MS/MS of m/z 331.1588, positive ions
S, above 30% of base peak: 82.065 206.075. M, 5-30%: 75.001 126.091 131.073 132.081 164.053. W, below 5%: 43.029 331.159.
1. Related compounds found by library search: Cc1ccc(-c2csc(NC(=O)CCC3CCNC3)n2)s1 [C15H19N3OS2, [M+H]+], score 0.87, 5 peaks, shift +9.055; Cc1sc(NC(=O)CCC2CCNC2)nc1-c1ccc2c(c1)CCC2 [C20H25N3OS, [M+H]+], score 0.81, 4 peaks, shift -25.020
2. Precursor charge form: [M+H]+
3. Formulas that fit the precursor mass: C17H22N4OS (+0.3 ppm), C12H25F2N2O4P (-1.4 ppm), C15H27N2O2PS (-4.7 ppm); 25 CHNOPSFCl formulas within 5 ppm
4. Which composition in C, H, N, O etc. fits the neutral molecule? C17H22N4OS
5. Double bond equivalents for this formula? 9
6. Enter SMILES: Cc1cc(C)cc(-c2nnc(NC(=O)CCC3CCNC3)s2)c1
7. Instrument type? Orbitrap ID-X
8. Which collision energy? NCE 15/20/60 merged
